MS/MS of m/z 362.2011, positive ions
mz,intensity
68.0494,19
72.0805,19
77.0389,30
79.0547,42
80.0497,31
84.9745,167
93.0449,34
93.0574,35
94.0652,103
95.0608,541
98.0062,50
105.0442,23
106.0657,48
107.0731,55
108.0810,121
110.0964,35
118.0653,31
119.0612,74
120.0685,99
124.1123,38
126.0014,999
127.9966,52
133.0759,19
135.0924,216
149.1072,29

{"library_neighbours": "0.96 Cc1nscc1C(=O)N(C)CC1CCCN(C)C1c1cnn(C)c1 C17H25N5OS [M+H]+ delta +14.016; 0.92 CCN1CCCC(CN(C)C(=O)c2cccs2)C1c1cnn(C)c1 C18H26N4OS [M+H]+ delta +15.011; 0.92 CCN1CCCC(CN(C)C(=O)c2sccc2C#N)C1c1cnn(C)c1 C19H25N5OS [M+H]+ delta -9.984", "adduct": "[M+H]+", "formula": "C18H27N5OS", "fragments": "135.0924 C8H11N2+; 126.0014 C5H4NOS+; 95.0608 C5H7N2+", "rdbe": "8", "smiles": "CCN1CCCC(CN(C)C(=O)c2csnc2C)C1c1cnn(C)c1", "name": "N-{[(2R,3S)-1-ethyl-2-(1-methyl-1H-pyrazol-4-yl)piperidin-3-yl]methyl}-N,3-dimethyl-1,2-thiazole-4-carboxamide", "instrument": "Bruker timsTOF Pro 2", "collision_energy": "60 eV", "ccs": "186.7"}
